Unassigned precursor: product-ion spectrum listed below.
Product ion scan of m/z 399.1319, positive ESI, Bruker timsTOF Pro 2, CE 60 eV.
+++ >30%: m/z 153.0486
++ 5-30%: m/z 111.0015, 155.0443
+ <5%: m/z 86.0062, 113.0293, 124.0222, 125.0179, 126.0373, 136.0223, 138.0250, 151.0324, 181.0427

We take [M+H]+, so the intact neutral weighs 399.1319 - 1.0073 = 398.1246 Da.
Taking C20H22N4OS2 from the 175 candidates at 10 ppm (+2.8 ppm error, RDBE 12).
Working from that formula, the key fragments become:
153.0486 C7H9N2S+, loss of C13H14N2OS
138.0250 C6H6N2S+, loss of C14H17N2OS
126.0373 C6H8NS+, loss of C14H15N3OS
111.0015 C4H3N2S+, loss of C16H20N2OS
86.0062 C3H4NS+, loss of C17H19N3OS
Substructures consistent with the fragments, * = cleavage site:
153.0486 *C1CCCN1c1nccs1
138.0250 *CCCN(*)c1nccs1
86.0062 *c1nccs1
Identified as Cc1ccc(Cc2sc(NC(=O)C3CCCN3c3nccs3)nc2C)cc1 (molecular formula C20H22N4OS2).
